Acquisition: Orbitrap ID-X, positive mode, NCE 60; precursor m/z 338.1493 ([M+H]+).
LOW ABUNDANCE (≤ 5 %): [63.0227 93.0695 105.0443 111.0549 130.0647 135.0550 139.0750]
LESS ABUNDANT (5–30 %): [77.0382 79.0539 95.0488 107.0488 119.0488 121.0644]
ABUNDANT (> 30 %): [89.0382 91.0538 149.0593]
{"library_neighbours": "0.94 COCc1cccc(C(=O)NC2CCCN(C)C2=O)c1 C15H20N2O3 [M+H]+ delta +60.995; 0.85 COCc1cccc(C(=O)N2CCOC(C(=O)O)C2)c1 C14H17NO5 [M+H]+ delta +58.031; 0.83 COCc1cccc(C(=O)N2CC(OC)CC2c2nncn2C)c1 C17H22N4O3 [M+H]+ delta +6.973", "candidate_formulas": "C16H23ClF3NO (0.0 ppm), C9H17F2N9O3 (-0.6 ppm), C11H20F5N3O3 (-1.4 ppm), C19H19N3O3 (-1.8 ppm); 25 CHNOPSFCl formulas within 5 ppm", "formula": "C19H19N3O3", "smiles": "C(OC)c1cccc(C(=O)N(C)Cc2nc(=O)c3ccccc3[nH]2)c1"}
